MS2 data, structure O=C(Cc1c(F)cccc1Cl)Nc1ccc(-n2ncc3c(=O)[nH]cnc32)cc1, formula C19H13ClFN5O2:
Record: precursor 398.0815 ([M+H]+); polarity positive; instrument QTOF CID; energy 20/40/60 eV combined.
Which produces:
{"mzs": [143.007, 173.083, 174.071, 201.078, 343.077, 344.066, 371.072, 398.083],
 "intensities": [38, 18, 9, 12, 19, 10, 12, 100]}
CCS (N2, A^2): 200.2
